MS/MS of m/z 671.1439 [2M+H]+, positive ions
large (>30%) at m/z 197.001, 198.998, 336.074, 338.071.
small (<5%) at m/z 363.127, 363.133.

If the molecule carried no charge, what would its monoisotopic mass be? 335.0673. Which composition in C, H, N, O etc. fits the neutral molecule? C15H14ClN3O4. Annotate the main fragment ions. 336.074 C15H15ClN3O4+, 197.001 C9H6ClO3+. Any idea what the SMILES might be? O=C(c1cc(Cl)c2c(c1)OCCO2)N1CCCC1c1ncon1. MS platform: Bruker timsTOF Pro 2. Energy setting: stepped 20/40/60 eV. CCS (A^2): 241.1.
